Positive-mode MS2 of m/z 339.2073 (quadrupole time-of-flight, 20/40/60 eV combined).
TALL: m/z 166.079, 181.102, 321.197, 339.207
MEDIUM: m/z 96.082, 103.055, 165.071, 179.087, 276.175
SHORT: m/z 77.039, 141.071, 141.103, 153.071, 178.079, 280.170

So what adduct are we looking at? [M+H]+. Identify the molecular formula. C21H26N2O2. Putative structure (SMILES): NC(=O)CC1(O)CCCN(CC(c2ccccc2)c2ccccc2)C1.
